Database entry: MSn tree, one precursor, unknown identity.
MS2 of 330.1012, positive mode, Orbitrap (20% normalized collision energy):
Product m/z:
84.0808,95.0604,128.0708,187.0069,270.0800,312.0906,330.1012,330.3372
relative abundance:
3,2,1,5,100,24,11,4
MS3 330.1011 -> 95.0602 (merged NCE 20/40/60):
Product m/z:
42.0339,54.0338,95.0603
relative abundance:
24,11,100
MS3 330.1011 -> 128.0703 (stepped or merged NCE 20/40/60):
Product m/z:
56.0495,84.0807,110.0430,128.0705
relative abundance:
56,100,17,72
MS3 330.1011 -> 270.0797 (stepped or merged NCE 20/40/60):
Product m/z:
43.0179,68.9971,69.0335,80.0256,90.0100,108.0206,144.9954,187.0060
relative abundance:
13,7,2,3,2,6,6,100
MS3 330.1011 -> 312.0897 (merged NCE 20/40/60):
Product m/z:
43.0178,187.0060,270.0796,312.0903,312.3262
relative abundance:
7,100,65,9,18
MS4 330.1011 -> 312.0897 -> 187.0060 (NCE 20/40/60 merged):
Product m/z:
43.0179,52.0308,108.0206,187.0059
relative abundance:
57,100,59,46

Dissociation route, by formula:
C14H20NO6S+ -(C8H10O4S)-> C6H10NO2+
C14H20NO6S+ -(C2H4O2)-> C12H16NO4S+
C14H20NO6S+ -(H2O)-> C14H18NO5S+ -(C7H11NO)-> C7H7O4S+
Question: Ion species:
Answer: [M+H]+
Question: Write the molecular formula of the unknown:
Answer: C14H19NO6S
Question: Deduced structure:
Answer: Cc1oc(C(=O)N2CCCCC2CC(=O)O)cc1S(C)(=O)=O
